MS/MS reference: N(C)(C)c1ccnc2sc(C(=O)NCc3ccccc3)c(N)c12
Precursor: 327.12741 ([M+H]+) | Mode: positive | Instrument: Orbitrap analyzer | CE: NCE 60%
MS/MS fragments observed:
Large | 165.04778 192.05873 220.05379
Medium | 131.06000 149.07058 150.02424 151.03206 158.07094 163.03213 164.03993 175.03213 176.02743 178.04305 189.01146 191.02705
Small | 161.01649
